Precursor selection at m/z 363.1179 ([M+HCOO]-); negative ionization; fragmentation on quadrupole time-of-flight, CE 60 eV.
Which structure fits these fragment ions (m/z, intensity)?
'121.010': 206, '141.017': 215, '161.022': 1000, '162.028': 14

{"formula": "C14H17F3N2O3", "smiles": "O=C(NCCOc1ccc(C(F)(F)F)cc1)NC1CCOC1"}
